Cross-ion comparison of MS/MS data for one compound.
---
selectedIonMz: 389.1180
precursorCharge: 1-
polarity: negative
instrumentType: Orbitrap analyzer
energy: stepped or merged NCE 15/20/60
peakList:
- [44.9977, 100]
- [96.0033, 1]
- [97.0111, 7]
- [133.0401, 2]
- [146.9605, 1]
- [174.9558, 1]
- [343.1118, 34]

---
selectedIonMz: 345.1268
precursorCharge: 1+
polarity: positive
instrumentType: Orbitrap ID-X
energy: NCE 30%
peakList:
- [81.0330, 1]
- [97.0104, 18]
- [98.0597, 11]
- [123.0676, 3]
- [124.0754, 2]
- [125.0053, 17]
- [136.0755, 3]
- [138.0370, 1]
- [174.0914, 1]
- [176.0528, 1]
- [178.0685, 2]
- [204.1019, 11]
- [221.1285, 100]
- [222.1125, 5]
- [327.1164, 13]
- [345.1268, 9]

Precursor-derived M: 344.1198 from 389.1180 as [M+HCOO]-; 344.1195 from 345.1268 as [M+H]+.
FORMULA: C18H20N2O3S
FRAGMENTS: from the [M+H]+ precursor, 327.1164 C18H19N2O2S+; 221.1285 C12H17N2O2+; 204.1019 C12H14NO2+; 125.0053 C6H5OS+; 97.0104 C5H5S+
SMILES: COc1ccc(N2CC(CNC(=O)Cc3cccs3)CC2=O)cc1
